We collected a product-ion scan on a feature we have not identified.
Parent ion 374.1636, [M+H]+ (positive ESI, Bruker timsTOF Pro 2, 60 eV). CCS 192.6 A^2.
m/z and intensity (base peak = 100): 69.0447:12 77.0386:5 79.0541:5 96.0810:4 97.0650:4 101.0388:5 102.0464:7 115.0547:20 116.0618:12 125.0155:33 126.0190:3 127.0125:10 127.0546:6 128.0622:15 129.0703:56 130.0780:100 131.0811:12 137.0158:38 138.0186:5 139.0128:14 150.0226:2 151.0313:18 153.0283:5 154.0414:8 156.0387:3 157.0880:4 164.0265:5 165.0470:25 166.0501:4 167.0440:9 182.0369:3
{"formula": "C20H24ClN3O2", "smiles": "O=C(NC1CC(Cn2ccnc2)CC1O)C1(c2ccccc2Cl)CCC1"}
